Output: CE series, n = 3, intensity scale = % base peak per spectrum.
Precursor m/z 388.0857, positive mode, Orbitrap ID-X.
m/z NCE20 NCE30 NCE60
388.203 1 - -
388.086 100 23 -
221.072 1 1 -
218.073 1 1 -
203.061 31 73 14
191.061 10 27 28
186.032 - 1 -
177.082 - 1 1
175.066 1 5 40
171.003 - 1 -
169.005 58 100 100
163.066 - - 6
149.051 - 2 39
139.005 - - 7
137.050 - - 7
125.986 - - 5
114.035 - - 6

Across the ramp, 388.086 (C19H16ClFN3O3+) is the base peak at the low end and 169.005 (C8H6ClO2+) at the high end.
Which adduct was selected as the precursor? [M+H]+. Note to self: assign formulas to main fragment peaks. 203.061 C11H8FN2O+, 191.061 C10H8FN2O+, 175.066 C10H8FN2+, 169.005 C8H6ClO2+, 149.051 C8H6FN2+. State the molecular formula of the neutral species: C19H15ClFN3O3. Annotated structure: COc1ccc(Cl)cc1C(=O)N1CCc2nc3ccc(F)cn3c(=O)c2C1.
